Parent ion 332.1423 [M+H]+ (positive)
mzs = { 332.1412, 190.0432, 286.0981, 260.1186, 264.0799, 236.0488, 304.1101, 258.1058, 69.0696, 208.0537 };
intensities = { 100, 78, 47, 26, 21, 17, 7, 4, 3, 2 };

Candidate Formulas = C14H25ClF3NS (+0.6 ppm), C17H21N3O2S (-1.3 ppm), C8H23FN7O2PS (-1.6 ppm), C25H17N (-3.2 ppm), C10H18FN9OS (+3.4 ppm); 26 CHNOPSFCl formulas within 5 ppm
Formula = C17H21N3O2S
Fragments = 264.0799 C12H14N3O2S+; 236.0488 C10H10N3O2S+; 190.0432 C9H8N3S+
Groups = ester, thiophene, pyrimidine
Smiles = C1CCCC1Nc1ncnc2sc3c(c12)C(C(=O)OCC)CC3
Instrument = Orbitrap ID-X
Collision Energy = merged NCE 20/45/60
